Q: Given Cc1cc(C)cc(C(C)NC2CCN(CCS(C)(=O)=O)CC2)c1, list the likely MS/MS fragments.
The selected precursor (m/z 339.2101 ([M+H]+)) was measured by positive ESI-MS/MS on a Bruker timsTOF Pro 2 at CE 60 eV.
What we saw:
[
77.0387 = 10 <C6H5+>
79.0545 = 13 <C6H7+>
83.0731 = 4 <C5H9N+>
91.0546 = 46 <C7H7+>
93.0701 = 7 <C7H9+>
96.0813 = 6 <C6H10N+>
103.0545 = 9 <C8H7+>
105.0703 = 97 <C8H9+>
107.0861 = 7 <C8H11+>
110.0970 = 4 <C7H12N+>
115.0545 = 31 <C9H7+>
117.0703 = 36 <C9H9+>
118.0778 = 29 <C9H10+>
131.0860 = 47 <C10H11+>
133.1015 = 100 <C10H13+>
136.0432 = 6 <C4H10NO2S+>
]
